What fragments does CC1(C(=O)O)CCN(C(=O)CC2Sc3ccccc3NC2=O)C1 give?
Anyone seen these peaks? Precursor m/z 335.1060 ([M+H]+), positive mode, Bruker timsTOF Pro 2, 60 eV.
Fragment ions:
188.017[4] C10H6NOS+
164.017[35] C8H6NOS+
160.022[6] C9H6NS+
150.038[6] C8H8NS+
136.022[100] C7H6NS+
109.011[6] C6H5S+
84.082[7] C5H10N+
CCS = 175.7
